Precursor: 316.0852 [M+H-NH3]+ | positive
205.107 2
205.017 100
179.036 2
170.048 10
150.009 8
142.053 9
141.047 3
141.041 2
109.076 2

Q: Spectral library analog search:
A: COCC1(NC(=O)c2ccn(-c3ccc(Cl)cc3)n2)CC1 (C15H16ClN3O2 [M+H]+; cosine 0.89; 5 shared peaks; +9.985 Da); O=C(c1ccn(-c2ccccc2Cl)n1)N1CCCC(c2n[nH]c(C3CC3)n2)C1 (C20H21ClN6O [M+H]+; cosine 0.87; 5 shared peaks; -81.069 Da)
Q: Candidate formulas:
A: C16H17ClN4O2 (+1.4 ppm), C11H17ClF4N4O (+5.3 ppm), C17H20N2OS2 (+8.3 ppm), C22H14F2O (+9.6 ppm); 80 CHNOPSFCl formulas within 10 ppm
Q: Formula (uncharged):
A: C16H17ClN4O2
Q: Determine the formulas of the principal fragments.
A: 205.017 C10H6ClN2O+; 142.053 C9H6N2+
Q: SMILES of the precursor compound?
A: NC(=O)C1(NC(=O)c2ccn(-c3ccc(Cl)cc3)n2)CCCC1
Q: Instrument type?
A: Bruker timsTOF Pro 2
Q: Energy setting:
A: 40 eV
Q: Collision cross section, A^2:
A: 181.0
